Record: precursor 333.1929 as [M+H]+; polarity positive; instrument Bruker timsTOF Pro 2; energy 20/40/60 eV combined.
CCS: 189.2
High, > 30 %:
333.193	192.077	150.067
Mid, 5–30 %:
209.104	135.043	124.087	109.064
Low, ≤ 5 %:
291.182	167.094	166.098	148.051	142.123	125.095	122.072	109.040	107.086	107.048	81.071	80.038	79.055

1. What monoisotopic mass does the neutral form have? 332.1848
2. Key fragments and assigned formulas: 192.077 C9H10N3O2+; 150.067 C7H8N3O+; 135.043 C8H7O2+; 124.087 C6H10N3+; 109.064 C7H9O+
3. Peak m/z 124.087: C6H10N3+
4. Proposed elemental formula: C17H24N4O3
5. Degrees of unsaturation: 8
6. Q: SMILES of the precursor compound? N(C(=O)Nc1ccc(N(C)C(C)=O)nc1)C1CCCC2OCCC12
7. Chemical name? N-methyl-N-(5-{[(octahydro-1-benzofuran-4-yl)carbamoyl]amino}pyridin-2-yl)acetamide
